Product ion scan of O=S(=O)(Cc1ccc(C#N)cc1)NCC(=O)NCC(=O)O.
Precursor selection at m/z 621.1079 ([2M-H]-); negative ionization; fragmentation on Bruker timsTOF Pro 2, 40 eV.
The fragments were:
TALL (> 30 %) | 116.050 [C8H6N-] / 180.012 [C8H6NO2S-]
MEDIUM (5–30 %) | 129.030 [C4H5N2O3-] / 131.046 [C4H7N2O3-] / 196.008 / 230.094
CCS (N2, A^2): 228.6
